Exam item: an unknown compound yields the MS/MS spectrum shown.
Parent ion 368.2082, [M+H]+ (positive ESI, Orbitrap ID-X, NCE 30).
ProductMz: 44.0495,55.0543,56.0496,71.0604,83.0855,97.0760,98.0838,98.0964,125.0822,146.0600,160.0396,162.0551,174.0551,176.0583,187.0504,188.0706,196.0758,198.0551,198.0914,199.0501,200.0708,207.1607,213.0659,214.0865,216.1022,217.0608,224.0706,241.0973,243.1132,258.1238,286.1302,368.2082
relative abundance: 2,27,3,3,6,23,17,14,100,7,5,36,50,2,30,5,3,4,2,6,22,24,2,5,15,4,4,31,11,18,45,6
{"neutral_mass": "367.2008", "precursor_ion": "C20H26N5O2+", "formula": "C20H25N5O2", "groups": "benzene ring; pyridine", "smiles": "O=c1ccc2cc(OCCCCc3nnnn3C3CCCCC3)ccc2[nH]1", "name": "3,4-Dehydro Cilostazol"}
